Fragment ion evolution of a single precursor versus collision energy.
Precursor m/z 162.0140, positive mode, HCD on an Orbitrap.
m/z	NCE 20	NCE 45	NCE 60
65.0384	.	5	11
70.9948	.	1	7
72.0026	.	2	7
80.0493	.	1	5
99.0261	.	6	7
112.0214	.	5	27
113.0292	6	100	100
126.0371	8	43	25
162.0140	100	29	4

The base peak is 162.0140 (C6H9ClNS+) when the collision energy is low and 113.0292 (C5H7NS+) when it is high.
Question: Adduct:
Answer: [M+H]+
Question: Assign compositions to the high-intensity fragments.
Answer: 126.0371 C6H8NS+; 113.0292 C5H7NS+; 112.0214 C5H6NS+
Question: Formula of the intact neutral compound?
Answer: C6H8ClNS
Question: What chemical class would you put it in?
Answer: Azoles / Thiazoles
Question: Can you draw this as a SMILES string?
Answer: c1(CCCl)scnc1C
Question: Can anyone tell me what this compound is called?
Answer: Clomethiazole
